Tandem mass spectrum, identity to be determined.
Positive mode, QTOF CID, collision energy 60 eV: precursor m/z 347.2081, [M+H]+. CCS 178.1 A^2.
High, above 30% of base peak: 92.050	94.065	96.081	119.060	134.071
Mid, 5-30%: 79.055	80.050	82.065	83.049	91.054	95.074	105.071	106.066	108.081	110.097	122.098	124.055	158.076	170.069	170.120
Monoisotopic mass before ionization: 346.2005. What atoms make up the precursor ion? C18H27N4O3+. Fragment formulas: 134.071 C7H8N3+; 122.098 C8H12N+; 119.060 C7H7N2+; 110.097 C7H12N+; 96.081 C6H10N+; 94.065 C6H8N+; 92.050 C6H6N+; 82.065 C5H8N+. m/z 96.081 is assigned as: C6H10N+. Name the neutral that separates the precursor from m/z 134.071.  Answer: C11H19NO3. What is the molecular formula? C18H26N4O3. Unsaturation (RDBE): 8. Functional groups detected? alcohol, methoxy, tertiary amine, pyridine, piperidine. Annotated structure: c1cc(C)nc(-c2noc(CC3CCN(CC(O)COC)CC3)n2)c1.
